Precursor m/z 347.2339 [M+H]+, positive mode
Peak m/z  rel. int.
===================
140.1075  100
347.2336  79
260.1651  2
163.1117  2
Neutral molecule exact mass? 346.2256. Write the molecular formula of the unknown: C20H30N2O3. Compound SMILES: N1(C2(C(=O)NCC(C)(C)c3ccc(OC)cc3)CCC2)CCOCC1. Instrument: Bruker timsTOF Pro 2. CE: 20 eV. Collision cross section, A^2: 182.2.
